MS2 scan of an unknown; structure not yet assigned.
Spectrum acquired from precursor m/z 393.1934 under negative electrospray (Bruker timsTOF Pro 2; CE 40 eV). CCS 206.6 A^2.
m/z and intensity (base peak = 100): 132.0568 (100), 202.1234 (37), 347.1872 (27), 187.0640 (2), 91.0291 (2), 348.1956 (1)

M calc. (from [M+HCOO]-): 393.1934 - 44.9982 = 348.1952 Da
formula_candidates=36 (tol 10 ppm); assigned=C21H24N4O; error=+0.5 ppm; rdbe=12
Fragments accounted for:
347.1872 C21H23N4O-, loss of formic acid from the adduct (CH2O2)
202.1234 C13H16NO-, loss of C9H9N3O2
132.0568 C7H6N3-, loss of C15H19NO3
It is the C21H24N4O compound drawn as O=C(NCCc1nnc2ccccn12)c1ccc(C2CCCCC2)cc1.
